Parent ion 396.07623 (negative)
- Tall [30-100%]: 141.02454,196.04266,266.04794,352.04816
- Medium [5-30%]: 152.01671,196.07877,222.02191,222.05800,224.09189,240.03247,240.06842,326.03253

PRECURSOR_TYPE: [M-H]-
Which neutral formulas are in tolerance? C17H19NO8S (+0.9 ppm), C17H23Cl2F2NOS (-2.6 ppm), C11H20F4N3O4PS (-3.3 ppm), C21H17ClFN3S (+4.9 ppm); 92 CHNOPSFCl formulas within 5 ppm
Formula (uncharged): C17H19NO8S
Which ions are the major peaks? 352.04816 C15H14NO7S-; 266.04794 C12H12NO4S-; 196.04266 C9H10NO2S-
Which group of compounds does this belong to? Carboxylic acids and derivatives / Amino acids, peptides, and analogues
Putative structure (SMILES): S1C(C2CCCO2)=C(C(=O)OCc2oc(=O)oc2C)N2C(=O)C(C(C)O)C12
Putative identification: Faropenem daloxate
Which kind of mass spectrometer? Orbitrap ID-X
Which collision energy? NCE 20
